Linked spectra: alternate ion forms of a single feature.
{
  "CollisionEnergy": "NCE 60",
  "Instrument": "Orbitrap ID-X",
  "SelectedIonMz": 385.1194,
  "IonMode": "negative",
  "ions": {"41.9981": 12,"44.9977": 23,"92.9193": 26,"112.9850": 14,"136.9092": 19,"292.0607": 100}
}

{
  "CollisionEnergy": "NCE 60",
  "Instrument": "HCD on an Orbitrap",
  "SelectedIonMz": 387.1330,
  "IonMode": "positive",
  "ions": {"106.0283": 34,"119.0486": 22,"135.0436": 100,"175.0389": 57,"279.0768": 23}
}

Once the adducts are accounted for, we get 386.1267 from 385.1194 as [M-H]-; 386.1257 from 387.1330 as [M+H]+.
formula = C23H18N2O4
fragments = from the [M+H]+ precursor, 279.0768 C16H11N2O3+; 135.0436 C8H7O2+; 119.0486 C8H7O+; 106.0283 C6H4NO+
smiles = C(=O)(c1ccc(OC)cc1)c1oc2cc(NC(=O)c3ccncc3)ccc2c1C
